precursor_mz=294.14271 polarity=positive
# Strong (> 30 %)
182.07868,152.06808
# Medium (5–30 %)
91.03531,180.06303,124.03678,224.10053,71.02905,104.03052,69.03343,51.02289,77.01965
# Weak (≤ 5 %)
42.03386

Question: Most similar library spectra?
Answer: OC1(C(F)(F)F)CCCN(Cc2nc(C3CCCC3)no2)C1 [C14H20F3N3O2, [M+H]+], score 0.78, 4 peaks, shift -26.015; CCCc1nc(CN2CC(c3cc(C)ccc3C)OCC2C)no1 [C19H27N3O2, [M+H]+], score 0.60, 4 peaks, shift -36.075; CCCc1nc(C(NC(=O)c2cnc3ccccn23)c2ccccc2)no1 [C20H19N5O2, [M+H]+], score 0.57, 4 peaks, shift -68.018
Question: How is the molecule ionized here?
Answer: [M+H]+
Question: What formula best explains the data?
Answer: C12H18F3N3O2
Question: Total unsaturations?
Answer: 4
Question: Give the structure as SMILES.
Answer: CCCc1nc(CN2CCCC(O)(C(F)(F)F)C2)no1
Question: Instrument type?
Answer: Orbitrap ID-X, MSn scans merged into one pseudo-MS2
Question: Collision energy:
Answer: merged NCE 20/30/40/60
